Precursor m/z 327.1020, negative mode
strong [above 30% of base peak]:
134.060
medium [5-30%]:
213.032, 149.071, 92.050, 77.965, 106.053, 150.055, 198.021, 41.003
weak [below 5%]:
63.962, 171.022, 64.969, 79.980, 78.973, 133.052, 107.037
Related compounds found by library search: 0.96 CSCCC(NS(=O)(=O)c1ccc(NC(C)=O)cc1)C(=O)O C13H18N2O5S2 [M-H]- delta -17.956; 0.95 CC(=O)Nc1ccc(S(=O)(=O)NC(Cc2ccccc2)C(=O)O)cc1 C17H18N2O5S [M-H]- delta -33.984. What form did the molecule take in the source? [M-H]-. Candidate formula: C14H20N2O5S. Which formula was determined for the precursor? C14H19N2O5S-. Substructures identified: carboxylic acid; amide; sulfonamide; benzene ring. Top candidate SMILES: C(C)(=O)Nc1ccc(S(=O)(=O)NC(CC(C)C)C(=O)O)cc1. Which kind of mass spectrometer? Orbitrap ID-X. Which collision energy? 60% (normalized).
